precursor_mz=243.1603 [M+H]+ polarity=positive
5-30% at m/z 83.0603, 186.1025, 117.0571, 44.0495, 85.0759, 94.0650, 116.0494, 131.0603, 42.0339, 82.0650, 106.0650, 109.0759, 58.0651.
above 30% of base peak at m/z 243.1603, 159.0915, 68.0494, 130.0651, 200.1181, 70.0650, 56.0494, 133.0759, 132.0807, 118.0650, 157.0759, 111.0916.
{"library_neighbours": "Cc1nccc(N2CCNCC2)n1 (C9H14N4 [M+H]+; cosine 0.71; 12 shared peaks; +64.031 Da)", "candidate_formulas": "C14H18N4 (-0.5 ppm)", "formula": "C14H18N4", "fragments": "200.1181 C12H14N3+, 159.0915 C10H11N2+, 157.0759 C10H9N2+, 133.0759 C8H9N2+, 83.0603 C4H7N2+, 70.0650 C4H8N+, 68.0494 C4H6N+, 56.0494 C3H6N+", "smiles": "N1(c2cc(C)nn2-c2ccccc2)CCNCC1", "instrument": "Orbitrap ID-X", "collision_energy": "NCE 45%"}
